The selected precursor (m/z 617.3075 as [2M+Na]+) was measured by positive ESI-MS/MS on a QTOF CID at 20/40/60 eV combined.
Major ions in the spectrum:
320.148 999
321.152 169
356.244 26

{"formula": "C16H19N5O"}
